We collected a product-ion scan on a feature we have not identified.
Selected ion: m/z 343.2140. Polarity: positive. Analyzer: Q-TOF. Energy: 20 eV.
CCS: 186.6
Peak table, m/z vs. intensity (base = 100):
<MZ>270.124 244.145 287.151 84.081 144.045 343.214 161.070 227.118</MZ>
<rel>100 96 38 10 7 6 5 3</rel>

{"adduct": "[M+H]+", "neutral_mass": "342.2056", "precursor_ion": "C19H27N4O2+", "fragments": "287.151 C15H19N4O2+; 270.124 C15H16N3O2+; 244.145 C14H18N3O+; 161.070 C9H9N2O+; 144.045 C9H6NO+; 84.081 C5H10N+", "formula": "C19H26N4O2", "groups": "amide; nitrile; urea; benzene ring; piperidine", "smiles": "CC(C)(C)NC(=O)N1CCC(NC(=O)c2cccc(CC#N)c2)CC1", "name": "N-tert-butyl-4-[3-(cyanomethyl)benzamido]piperidine-1-carboxamide"}
